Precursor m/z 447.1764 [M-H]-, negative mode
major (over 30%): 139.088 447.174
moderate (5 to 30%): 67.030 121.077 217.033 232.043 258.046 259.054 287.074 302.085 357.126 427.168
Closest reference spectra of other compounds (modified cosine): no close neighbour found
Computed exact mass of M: 448.1835
Elemental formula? C21H23F3N6O2
Give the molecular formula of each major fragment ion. 427.168 C21H21F2N6O2-, 259.054 C11H5F2N6-
What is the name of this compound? Tanzisertib
Give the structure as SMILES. c1(F)cc(F)cc(F)c1Nc1nc2cnc(NC3CCC(O)CC3)nc2n1C1CCOC1
Which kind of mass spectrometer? Orbitrap ID-X
CE: merged NCE 20/45/60
